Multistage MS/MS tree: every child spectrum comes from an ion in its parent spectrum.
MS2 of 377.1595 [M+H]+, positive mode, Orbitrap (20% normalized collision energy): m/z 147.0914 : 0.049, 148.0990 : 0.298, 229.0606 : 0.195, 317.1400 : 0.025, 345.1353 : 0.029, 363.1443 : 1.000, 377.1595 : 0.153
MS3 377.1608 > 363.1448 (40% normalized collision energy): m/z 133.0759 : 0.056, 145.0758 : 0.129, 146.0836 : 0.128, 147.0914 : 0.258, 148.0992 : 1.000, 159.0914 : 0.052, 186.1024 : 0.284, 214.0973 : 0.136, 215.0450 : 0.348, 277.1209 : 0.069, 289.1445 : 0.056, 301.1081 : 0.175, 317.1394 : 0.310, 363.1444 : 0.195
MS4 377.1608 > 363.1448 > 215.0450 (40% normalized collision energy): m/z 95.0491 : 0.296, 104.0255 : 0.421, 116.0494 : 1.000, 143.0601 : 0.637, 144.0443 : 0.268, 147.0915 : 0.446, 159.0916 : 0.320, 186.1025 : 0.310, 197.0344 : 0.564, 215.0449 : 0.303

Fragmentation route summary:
C21H21N4O3+ -(CH2)-> C20H19N4O3+ -(C9H12N2)-> C11H7N2O3+
1. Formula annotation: C21H20N4O3
2. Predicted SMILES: COC(=O)c1cc(C(=O)N2CCN(C)c3ccccc32)n(-c2ccccc2)n1
